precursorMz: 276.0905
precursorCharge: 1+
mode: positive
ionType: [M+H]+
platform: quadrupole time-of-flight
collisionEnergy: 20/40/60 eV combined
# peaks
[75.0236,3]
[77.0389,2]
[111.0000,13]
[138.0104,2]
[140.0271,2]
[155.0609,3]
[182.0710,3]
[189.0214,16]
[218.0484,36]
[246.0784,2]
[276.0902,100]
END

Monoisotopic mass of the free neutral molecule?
275.0825
What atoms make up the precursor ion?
C14H15ClN3O+
Which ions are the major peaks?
218.0484 C11H9ClN3+, 189.0214 C10H6ClN2+, 182.0710 C11H8N3+, 111.0000 C6H4Cl+, 75.0236 C6H3+
Which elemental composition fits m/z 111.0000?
C6H4Cl+
Proposed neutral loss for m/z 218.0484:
C3H6O
Which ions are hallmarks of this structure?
77.0389 = phenyl
Candidate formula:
C14H14ClN3O
Double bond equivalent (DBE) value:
9
Functional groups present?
alcohol, benzene ring, aryl chloride
Proposed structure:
N1(c2ccc(-c3ccccc3Cl)nn2)CC(CO)C1
